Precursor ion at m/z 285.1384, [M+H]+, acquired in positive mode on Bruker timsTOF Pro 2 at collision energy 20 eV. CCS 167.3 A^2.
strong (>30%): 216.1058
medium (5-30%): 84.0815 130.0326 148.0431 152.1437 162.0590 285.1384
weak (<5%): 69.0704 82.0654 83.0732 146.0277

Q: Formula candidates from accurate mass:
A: C12H17F5N2 (-0.2 ppm), C12H20N4O2S (+1.5 ppm), C14H21ClN2O2 (+6.9 ppm); 24 CHNOPSFCl formulas within 10 ppm
Q: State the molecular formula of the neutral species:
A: C12H20N4O2S
Q: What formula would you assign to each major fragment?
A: 216.1058 C10H18NO2S+; 162.0590 C6H12NO2S+; 148.0431 C5H10NO2S+; 146.0277 C5H8NO2S+; 130.0326 C5H8NOS+; 84.0815 C5H10N+; 69.0704 C5H9+
Q: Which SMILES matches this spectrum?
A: O=S(=O)(CCC1CC1)N1CCCC(n2ccnn2)C1
